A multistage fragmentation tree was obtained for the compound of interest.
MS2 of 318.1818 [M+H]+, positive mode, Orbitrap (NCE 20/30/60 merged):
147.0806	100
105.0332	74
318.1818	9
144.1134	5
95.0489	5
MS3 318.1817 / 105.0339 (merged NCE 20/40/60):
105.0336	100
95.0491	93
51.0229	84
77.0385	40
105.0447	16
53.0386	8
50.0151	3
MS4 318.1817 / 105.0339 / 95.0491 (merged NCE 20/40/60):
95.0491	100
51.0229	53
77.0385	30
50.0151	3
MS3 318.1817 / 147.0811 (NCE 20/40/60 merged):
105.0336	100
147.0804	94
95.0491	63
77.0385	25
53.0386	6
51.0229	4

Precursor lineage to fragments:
C17H24N3O3+, minus C10H19N3O2 gives C7H5O+
C17H24N3O3+, minus C7H13N3O2 gives C10H11O+
1. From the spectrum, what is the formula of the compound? C17H23N3O3
2. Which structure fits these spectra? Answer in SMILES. c1ccc(C2(C(=O)N3CCN(CC(N)=O)CC3)CCCO2)cc1
